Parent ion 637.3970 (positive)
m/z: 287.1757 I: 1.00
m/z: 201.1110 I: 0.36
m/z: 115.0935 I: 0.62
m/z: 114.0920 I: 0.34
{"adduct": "[2M+H]+", "neutral_mass": "318.1943", "formula": "C18H26N2O3", "fragments": "287.1757 C17H23N2O2+, 114.0920 C6H12NO+", "smiles": "C1CN(C(=O)CCc2ccccc2C)C(COC)(C(=O)NC)C1", "instrument": "Bruker timsTOF Pro 2", "collision_energy": "60 eV", "ccs": "240.6"}
